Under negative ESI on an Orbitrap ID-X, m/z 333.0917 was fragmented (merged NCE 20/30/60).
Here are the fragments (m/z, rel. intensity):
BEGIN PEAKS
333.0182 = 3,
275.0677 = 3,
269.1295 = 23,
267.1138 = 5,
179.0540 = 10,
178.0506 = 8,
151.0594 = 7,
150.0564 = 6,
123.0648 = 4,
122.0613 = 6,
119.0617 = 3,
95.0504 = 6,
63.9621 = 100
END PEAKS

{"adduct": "[M-H]-", "formula": "C16H18N2O4S", "smiles": "Cc1cc(C(=O)Nc2ccc(N3CCCS3(=O)=O)cc2)c(C)o1"}
